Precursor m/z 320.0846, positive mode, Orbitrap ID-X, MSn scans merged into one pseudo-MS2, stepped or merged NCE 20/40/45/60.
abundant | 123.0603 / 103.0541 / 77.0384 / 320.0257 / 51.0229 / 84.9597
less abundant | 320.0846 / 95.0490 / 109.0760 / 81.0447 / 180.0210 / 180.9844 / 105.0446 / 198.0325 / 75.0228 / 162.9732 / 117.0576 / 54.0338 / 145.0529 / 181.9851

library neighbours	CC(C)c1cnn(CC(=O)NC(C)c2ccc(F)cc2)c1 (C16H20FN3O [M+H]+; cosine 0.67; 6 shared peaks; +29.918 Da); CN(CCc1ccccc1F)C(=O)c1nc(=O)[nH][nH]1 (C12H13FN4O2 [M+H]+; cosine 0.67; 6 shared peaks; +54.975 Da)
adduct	[M+H]+
formula	C17H15ClFNO2
precursor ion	C17H16ClFNO2+
diagnostic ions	77.0384 = phenyl
name	(E)-4-FLUOROPHENETHYL 3-(3-AMINO-4-CHLOROPHENYL)ACRYLATE
smiles	Nc1cc(C=CC(=O)OCCc2ccc(F)cc2)ccc1Cl
